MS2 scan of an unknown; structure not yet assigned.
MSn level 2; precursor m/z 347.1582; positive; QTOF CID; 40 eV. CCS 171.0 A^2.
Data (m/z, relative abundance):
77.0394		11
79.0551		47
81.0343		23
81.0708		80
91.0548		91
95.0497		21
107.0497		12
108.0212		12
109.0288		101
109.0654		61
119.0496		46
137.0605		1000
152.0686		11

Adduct [M+H]+ -> M = 347.1582 - 1.0073 = 346.1509 Da
We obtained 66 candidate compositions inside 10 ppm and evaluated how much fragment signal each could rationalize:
C16H21F3N2O3 +1.4 ppm, 100%
C14H18N8O3 +2.1 ppm, 100%
C18H22N2O5 -5.6 ppm, 100%
Equally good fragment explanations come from C16H21F3N2O3 and C14H18N8O3. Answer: C16H21F3N2O3, with +1.4 ppm error and RDBE 6.
Main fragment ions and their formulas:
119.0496 C8H7O+, loss of C8H15F3N2O2
109.0288 C6H5O2+, loss of C10H17F3N2O
91.0548 C7H7+, loss of C9H15F3N2O3
81.0708 C6H9+, loss of C10H13F3N2O3
Output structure CCCc1occc1C(=O)N1CC(NC(C)=O)CCC1C(F)(F)F, formula C16H21F3N2O3.
Stereo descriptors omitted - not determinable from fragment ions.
